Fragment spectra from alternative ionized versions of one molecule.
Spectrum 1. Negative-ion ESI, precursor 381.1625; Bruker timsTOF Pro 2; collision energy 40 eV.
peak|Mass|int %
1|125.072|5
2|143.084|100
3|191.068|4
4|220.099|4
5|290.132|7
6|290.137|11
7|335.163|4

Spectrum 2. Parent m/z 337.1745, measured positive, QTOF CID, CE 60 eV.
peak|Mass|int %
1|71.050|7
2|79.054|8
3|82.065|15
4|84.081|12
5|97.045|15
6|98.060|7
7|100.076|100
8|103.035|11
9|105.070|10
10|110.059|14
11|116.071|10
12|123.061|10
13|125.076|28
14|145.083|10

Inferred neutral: 336.1643 from 381.1625 as [M+HCOO]-; 336.1672 from 337.1745 as [M+H]+
Formula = C15H23F3N2O3
Fragments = from the [M+HCOO]- precursor, 290.137 C14H19F3NO2-; 143.084 C6H11N2O2-; 125.072 C6H9N2O-
Smiles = C(N)(=O)C1(O)CCCN(C(=O)CC2CCC(C(F)(F)F)CC2)C1
